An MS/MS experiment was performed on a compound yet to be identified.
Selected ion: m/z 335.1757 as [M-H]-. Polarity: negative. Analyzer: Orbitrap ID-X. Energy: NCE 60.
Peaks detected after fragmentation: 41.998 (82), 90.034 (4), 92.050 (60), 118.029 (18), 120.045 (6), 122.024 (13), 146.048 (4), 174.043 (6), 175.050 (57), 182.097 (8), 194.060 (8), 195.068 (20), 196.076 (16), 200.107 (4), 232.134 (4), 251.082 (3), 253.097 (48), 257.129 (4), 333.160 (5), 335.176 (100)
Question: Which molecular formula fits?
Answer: C21H24N2O2
Question: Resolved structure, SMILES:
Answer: CN(C(=O)c1cccc(NC(=O)c2ccccc2)c1)C1CCCCC1
